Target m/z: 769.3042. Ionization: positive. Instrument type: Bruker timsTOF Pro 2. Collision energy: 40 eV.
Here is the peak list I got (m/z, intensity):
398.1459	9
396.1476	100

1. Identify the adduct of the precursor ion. [2M+Na]+
2. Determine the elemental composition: C18H23N5O2S
